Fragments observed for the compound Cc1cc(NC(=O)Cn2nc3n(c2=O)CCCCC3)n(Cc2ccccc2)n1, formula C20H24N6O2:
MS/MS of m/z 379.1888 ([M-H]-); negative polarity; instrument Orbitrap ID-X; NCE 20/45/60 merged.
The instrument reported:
41.998 13 CNO-
95.049 24 C4H5N3-
122.036 16 C5H4N3O-
152.083 32 C7H10N3O-
186.104 21 C11H12N3-
192.078 3 C9H10N3O2-
241.110 13
268.097 8
379.189 100 C20H23N6O2-
